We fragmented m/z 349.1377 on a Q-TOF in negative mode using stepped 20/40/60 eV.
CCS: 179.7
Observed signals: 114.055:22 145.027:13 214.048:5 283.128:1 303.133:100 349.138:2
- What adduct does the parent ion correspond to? [M+HCOO]-
- Write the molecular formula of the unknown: C14H19F3N2O2
- Identify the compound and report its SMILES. O=C(NC(CC)CO)NC(C)c1ccc(C(F)(F)F)cc1
- Which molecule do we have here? 3-(1-hydroxybutan-2-yl)-1-[(1R)-1-[4-(trifluoromethyl)phenyl]ethyl]urea
